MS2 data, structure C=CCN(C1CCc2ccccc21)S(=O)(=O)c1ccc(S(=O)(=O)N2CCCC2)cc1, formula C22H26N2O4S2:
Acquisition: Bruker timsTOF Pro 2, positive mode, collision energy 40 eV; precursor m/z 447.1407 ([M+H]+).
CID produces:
high: 117.070. mid: 70.065, 115.055, 116.064, 128.063, 170.096, 171.103, 172.113, 210.059, 224.049, 331.079.
Ion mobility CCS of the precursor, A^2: 204.7
